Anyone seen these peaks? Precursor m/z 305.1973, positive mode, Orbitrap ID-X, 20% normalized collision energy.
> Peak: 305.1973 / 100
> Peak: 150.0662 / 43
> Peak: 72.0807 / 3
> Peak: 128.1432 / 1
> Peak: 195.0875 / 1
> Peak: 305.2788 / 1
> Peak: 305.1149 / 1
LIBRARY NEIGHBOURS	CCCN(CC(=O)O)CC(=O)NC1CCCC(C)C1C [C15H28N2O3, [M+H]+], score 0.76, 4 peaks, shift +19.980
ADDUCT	[M+H]+
CANDIDATE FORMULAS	C16H24N4O2 (+0.3 ppm), C9H24N10S (-1.9 ppm), C11H25ClN8 (+3.1 ppm), C13H25FN4O3 (-3.4 ppm); 7 CHNOPSFCl formulas within 5 ppm
FORMULA	C16H24N4O2
SMILES	CNc1ccc(NC(=O)C(=O)NC2CCCC(C)C2C)cn1
